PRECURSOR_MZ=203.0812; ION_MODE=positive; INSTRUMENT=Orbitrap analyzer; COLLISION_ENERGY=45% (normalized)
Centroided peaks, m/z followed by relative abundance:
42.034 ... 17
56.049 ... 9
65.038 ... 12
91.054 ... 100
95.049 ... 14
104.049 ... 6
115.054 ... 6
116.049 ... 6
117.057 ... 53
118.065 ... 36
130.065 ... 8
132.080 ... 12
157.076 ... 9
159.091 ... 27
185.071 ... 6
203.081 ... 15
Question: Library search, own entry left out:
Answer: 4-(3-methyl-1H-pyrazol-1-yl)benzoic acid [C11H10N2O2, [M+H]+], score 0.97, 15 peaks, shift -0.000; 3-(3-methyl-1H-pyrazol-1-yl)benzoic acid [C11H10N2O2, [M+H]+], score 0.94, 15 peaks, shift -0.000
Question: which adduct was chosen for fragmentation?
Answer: [M+H]+
Question: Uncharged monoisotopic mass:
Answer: 202.0742
Question: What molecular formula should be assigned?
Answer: C11H10N2O2
Question: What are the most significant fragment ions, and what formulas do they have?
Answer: 185.071 C11H9N2O+, 159.091 C10H11N2+, 157.076 C10H9N2+, 95.049 C6H7O+
Question: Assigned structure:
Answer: Cc1ccnn1-c1ccc(C(=O)O)cc1
